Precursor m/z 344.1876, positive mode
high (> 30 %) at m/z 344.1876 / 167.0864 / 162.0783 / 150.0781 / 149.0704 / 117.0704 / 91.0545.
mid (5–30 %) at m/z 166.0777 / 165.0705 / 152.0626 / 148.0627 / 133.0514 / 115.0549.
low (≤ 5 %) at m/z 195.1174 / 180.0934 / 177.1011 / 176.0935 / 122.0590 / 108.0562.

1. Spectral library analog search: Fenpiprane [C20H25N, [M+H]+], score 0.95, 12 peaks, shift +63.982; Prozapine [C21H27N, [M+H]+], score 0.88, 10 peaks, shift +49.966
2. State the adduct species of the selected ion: [M+H]+
3. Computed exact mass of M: 343.1797
4. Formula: C21H21N5
5. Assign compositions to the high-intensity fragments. 167.0864 C13H11+, 117.0704 C9H9+, 91.0545 C7H7+
6. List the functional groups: benzene ring; pyrazole; pyrimidine
7. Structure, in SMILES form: c1nc(NCCC(c2ccccc2)c2ccccc2)c2cnn(C)c2n1
8. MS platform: Bruker timsTOF Pro 2
9. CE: 40 eV
10. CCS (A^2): 184.8
